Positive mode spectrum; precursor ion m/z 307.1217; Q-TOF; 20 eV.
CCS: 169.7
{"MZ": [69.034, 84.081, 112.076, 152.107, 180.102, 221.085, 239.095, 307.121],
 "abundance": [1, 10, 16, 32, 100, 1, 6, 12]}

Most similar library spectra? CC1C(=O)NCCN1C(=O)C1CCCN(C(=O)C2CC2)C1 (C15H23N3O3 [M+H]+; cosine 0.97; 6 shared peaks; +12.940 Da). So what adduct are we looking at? [M+H]+. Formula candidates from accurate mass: C9H18F4N4OS (+2.2 ppm), C16H19ClN2O2 (+3.0 ppm), C9H13F3N8O (-6.6 ppm), C10H19F4N2O2P (+7.8 ppm), C13H23ClN2O2S (-8.0 ppm); 44 CHNOPSFCl formulas within 10 ppm. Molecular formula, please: C16H19ClN2O2. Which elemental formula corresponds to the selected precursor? C16H20ClN2O2+. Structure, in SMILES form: O=C(Nc1ccccc1Cl)C1CCCN(C(=O)C2CC2)C1.
